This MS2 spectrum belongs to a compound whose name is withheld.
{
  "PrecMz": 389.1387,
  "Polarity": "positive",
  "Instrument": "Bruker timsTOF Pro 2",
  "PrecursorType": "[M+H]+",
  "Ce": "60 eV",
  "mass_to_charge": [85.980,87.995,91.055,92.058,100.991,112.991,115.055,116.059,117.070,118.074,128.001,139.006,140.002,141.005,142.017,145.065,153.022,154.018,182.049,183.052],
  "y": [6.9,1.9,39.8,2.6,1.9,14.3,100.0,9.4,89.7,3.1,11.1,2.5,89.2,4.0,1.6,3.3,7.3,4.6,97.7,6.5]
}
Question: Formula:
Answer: C19H21ClN4O3
Question: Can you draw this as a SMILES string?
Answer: O=C(NCC(Cc1ccccc1)C(=O)O)c1nc(N2CCCC2)ncc1Cl
Question: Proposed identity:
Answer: 2-benzyl-3-{[5-chloro-2-(pyrrolidin-1-yl)pyrimidin-4-yl]formamido}propanoic acid
